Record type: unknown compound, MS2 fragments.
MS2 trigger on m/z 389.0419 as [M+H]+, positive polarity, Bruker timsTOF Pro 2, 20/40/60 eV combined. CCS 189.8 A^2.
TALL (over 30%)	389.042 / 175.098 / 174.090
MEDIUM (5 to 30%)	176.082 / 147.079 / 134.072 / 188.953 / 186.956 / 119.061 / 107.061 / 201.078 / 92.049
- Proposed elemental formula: C17H14BrFN4O
- SMILES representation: Cc1n[nH]c(-c2ccc(NC(=O)Cc3cc(F)ccc3Br)cc2)n1
